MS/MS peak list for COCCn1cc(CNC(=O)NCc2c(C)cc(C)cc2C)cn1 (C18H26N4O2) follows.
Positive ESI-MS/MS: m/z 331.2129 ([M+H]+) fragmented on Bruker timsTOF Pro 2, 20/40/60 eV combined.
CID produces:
STRONG [30-100%]: [127.088 [C6H11N2O+] 133.102 [C10H13+] 139.088 [C7H11N2O+] 182.094 [C8H12N3O2+]]
MEDIUM [5-30%]: [81.046 [C4H5N2+] 95.061 [C5H7N2+] 105.071 [C8H9+] 150.067 [C7H8N3O+] 331.214 [C18H27N4O2+]]
WEAK [0-5%]: [91.055 [C7H7+] 107.061 [C6H7N2+] 115.055 [C9H7+] 117.071 [C9H9+] 118.078 [C9H10+] 131.087 [C10H11+]]
